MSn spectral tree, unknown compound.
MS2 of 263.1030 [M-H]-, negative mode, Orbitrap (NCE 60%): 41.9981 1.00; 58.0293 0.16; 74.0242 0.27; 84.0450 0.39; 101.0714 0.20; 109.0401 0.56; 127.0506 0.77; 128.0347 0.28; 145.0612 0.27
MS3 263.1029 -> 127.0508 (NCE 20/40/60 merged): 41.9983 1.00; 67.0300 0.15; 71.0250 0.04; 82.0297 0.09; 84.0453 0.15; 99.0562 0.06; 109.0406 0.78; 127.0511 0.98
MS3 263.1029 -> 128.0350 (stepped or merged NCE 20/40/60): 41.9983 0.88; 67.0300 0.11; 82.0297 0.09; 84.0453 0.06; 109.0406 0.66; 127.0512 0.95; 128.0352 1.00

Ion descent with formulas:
C13H15N2O4- -(C8H8O2)-> C5H7N2O2-
C13H15N2O4- -(C8H9NO)-> C5H6NO3-
Formula: C13H16N2O4
Class: Amino acids, peptides, and analogues
Name: Phenylacetylglutamine
Smiles: NC(=O)CCC(NC(=O)Cc1ccccc1)C(=O)O
